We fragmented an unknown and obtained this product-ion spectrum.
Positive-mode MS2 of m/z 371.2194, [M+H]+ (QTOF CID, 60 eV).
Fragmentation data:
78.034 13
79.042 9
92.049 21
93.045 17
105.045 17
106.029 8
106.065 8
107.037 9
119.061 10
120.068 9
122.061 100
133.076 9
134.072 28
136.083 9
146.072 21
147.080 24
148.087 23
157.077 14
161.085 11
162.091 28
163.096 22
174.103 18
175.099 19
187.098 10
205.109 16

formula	C19H26N6O2
smiles	CNC(=O)c1nc(C)c(C)c(N2CCC(NCc3cncc(OC)c3)C2)n1
